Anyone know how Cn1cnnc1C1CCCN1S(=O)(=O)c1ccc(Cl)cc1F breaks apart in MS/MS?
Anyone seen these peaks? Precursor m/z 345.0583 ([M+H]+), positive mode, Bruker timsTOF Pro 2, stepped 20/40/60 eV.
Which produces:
mass = { 84.056, 108.985, 116.991, 128.991, 144.986, 156.997, 192.953, 262.011, 276.001, 345.059 };
I = { 296, 98, 153, 638, 631, 144, 1000, 874, 20, 798 };
Collision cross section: 171.1
